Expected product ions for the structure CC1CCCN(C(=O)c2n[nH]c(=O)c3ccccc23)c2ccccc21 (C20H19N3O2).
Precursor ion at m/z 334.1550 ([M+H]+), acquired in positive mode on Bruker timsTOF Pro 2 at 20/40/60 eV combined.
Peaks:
90.035 (32, C6H4N+), 117.046 (18, C7H5N2+), 145.041 (59, C8H5N2O+), 162.129 (16, C11H16N+), 173.035 (40, C9H5N2O2+), 334.155 (100, C20H20N3O2+)
Collision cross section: 173.4
